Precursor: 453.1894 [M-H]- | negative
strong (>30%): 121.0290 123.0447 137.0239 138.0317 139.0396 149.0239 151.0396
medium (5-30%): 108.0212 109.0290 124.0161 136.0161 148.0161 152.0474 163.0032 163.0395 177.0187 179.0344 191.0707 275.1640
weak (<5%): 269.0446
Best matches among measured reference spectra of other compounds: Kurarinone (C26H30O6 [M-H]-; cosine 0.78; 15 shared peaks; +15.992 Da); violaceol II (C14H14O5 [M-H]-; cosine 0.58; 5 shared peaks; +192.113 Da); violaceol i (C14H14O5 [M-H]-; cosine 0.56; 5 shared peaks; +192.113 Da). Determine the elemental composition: C26H30O7. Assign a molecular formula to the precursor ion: C26H29O7-. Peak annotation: 151.0396 C8H7O3-; 149.0239 C8H5O3-; 138.0317 C7H6O3-; 137.0239 C7H5O3-; 121.0290 C7H5O2-. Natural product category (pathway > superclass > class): Shikimates and Phenylpropanoids / Flavonoids. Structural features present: ketone, phenol, alcohol, methoxy, benzene ring, prenyl. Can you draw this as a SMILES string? C=C(C)C(CC=C(C)C)Cc1c(O)cc(OC)c2c1OC(c1ccc(O)cc1O)C(O)C2=O. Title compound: Kushenol I. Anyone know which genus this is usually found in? Sophora. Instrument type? Orbitrap ID-X. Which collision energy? 60% (normalized).
